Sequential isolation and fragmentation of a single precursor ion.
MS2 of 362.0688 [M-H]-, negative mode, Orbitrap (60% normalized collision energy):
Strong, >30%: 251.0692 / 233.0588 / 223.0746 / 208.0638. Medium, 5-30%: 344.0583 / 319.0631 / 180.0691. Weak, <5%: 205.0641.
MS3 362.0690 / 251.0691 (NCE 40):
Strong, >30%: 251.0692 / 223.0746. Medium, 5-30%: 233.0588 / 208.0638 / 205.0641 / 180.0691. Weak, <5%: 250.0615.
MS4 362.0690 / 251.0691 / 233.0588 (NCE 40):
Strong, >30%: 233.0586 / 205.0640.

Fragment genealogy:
C20H13ClN3O2-, minus C6H4Cl gives C14H9N3O2-, minus H2O gives C14H7N3O-
Provide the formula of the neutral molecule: C20H14ClN3O2. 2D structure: c12ccc(C(N)=O)cc1[nH]c(-c1ccc(Oc3ccc(Cl)cc3)cc1)n2.
